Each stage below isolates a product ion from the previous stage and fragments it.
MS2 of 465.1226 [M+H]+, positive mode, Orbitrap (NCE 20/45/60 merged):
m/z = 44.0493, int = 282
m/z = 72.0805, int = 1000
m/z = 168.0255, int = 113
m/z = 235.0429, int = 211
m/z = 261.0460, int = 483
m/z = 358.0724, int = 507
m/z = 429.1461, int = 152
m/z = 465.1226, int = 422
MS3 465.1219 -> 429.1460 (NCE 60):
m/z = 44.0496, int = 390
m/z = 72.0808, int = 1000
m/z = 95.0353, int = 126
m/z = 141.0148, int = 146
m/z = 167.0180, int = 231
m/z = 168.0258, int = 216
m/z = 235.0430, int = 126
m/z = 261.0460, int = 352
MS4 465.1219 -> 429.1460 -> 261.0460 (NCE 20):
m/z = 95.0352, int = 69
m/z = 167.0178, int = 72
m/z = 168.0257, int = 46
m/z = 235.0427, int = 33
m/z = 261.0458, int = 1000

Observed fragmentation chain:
C18H19ClF5N6O+ -(ClH)-> C18H18F5N6O+
FORMULA	C18H18ClF5N6O
CLASS	Organoheterocyclic compounds > Diazines > Pyrimidines and pyrimidine derivatives
SMILES	CNCCCOc1cc(F)c(-c2c(Cl)nc3ncnn3c2NC(C)C(F)(F)F)c(F)c1
NAME	Cevipabulin
